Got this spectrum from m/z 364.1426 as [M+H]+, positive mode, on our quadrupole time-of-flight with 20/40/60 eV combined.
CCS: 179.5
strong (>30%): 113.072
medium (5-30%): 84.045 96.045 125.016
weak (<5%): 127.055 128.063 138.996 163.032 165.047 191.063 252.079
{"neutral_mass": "363.1350", "precursor_ion": "C18H23ClN3O3+", "fragments": "125.016 C7H6Cl+, 113.072 C5H9N2O+, 96.045 C5H6NO+", "diagnostic_ions": "125.016 = chlorobenzyl", "formula": "C18H22ClN3O3", "rdbe": "9", "groups": "urea; benzene ring; aryl chloride", "smiles": "Cc1cc(CNC(=O)NCC2(c3ccc(Cl)cc3)CCOCC2)no1"}
